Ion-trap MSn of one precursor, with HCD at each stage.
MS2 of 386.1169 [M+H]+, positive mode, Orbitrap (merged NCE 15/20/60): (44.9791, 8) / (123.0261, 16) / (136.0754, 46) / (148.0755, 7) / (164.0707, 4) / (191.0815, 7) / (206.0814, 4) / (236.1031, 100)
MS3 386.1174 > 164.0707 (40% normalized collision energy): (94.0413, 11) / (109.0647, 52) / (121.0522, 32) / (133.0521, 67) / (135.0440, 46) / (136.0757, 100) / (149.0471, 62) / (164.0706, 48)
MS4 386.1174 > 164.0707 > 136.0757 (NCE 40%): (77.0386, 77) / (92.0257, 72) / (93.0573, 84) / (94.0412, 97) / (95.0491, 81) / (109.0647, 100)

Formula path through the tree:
C19H20N3O4S+ -(C10H10N2O2S)-> C9H10NO2+ -(CO)-> C8H10NO+
Which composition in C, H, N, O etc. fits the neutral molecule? C19H19N3O4S
What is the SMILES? COc1cccc(N2CC(=O)N(NC(=O)CSc3ccccc3)CC2=O)c1
